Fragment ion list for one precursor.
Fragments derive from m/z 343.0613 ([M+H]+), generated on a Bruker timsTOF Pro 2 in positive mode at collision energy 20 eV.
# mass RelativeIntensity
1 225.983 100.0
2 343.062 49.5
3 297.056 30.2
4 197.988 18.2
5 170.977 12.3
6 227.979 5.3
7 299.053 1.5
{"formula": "C15H16Cl2N2O3", "smiles": "CCCN(CC(=O)O)Cc1coc(-c2cc(Cl)cc(Cl)c2)n1"}
